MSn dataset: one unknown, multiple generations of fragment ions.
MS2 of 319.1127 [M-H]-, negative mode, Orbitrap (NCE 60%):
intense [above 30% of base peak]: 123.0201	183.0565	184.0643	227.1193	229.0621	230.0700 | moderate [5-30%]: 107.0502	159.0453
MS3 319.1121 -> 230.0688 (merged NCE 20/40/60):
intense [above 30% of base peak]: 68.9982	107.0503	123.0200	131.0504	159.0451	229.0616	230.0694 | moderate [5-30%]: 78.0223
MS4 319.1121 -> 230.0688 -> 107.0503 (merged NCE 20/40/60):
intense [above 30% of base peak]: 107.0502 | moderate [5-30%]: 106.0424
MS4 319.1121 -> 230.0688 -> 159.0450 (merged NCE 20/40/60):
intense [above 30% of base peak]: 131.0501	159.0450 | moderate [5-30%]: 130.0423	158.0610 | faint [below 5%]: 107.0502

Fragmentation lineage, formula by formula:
C16H19N2O3S- -(C4H9S)-> C12H10N2O3- -(C5H3N2O2)-> C7H7O-
{"formula": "C16H20N2O3S", "smiles": "CCCOc1ccc(Cc2c(O)nc(SC)[nH]c2=O)cc1C", "name": "5-(3-methyl-4-propoxybenzyl)-2-(methylsulfanyl)-4,6-pyrimidinediol"}
